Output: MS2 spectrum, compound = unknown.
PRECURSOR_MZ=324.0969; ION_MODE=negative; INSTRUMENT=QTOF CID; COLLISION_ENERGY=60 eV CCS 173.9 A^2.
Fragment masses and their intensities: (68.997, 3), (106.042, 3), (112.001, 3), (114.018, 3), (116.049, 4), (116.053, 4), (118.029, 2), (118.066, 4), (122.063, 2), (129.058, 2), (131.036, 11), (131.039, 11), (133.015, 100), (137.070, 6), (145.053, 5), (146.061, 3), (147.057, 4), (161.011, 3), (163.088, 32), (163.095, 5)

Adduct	[M-H]-
Formula	C15H14F3N3O2
Smiles	NCc1ccc2c(c1)OCCN2C(=O)c1c[nH]c(C(F)(F)F)c1
